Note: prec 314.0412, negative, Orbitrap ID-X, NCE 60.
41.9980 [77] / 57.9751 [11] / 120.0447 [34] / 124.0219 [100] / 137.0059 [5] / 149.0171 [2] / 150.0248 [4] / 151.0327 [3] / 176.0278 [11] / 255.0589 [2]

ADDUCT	[M-H]-
CANDIDATE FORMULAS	C11H13ClF3NO4 (-0.1 ppm), C10H5F4N7O (-2.2 ppm), C8H18N3O4PS2 (+2.7 ppm), C15H13N3OS2 (-4.8 ppm); 34 CHNOPSFCl formulas within 5 ppm
FORMULA	C15H13N3OS2
PRECURSOR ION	C15H12N3OS2-
FRAGMENTS	150.0248 C7H6N2S-, 124.0219 C6H6NS-, 120.0447 C7H6NO-, 57.9751 CNS-, 41.9980 CNO-
DIAGNOSTIC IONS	41.9980 = cyanate
SMILES	Cc1sc(NC(=S)NC(=O)c2ccccc2)c(C#N)c1C
NAME	N-benzoyl-N'-(3-cyano-4,5-dimethyl-2-thienyl)thiourea
